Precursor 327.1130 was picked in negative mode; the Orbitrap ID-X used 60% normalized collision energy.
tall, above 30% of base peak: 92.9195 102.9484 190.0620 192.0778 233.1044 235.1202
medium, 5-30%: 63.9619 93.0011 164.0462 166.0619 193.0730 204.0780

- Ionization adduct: [M-H]-
- Determine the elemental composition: C13H20N4O4S
- What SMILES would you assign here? CCS(=O)(=O)N1CC2CN(c3cc(=O)n(C)c(=O)[nH]3)CC2C1
